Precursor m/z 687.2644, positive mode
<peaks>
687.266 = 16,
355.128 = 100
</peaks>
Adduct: [2M+Na]+. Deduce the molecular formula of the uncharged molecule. C17H20N2O5. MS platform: Bruker timsTOF Pro 2. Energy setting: 20 eV. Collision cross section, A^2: 240.7.
